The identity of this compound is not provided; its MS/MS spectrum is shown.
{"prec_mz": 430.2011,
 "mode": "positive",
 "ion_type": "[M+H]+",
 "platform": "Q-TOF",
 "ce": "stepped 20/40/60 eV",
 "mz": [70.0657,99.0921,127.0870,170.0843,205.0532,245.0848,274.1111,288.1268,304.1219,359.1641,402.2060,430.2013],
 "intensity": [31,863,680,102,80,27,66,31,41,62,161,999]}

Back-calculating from [M+H]+, 430.2011 - 1.0073 yields a neutral mass of 429.1938 Da.
112 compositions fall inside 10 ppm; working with C22H28ClN5O2 (+1.6 ppm; RDBE 11).
Here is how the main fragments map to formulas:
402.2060 C21H29ClN5O+, loss of carbon monoxide (CO)
359.1641 C19H24ClN4O+, loss of C3H5NO
274.1111 C15H17ClN3+, loss of C7H12N2O2
205.0532 C11H10ClN2+, loss of C11H19N3O2
170.0843 C11H10N2+, loss of C11H19ClN3O2
127.0870 C6H11N2O+, loss of C16H18ClN3O
99.0921 C5H11N2+, loss of C17H18ClN3O2
The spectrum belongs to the C22H28ClN5O2 compound CN1CCN(CC(=O)N2Cc3cnn(-c4ccccc4Cl)c3CC(C)(C)C2)CC1=O.
